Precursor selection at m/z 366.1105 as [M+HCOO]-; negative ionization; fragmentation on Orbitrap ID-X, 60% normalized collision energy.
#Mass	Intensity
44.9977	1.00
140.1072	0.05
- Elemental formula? C13H18F3N3OS
- Tentative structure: CC(C)(C)NC(=O)C1CCN(c2nc(C(F)(F)F)cs2)C1
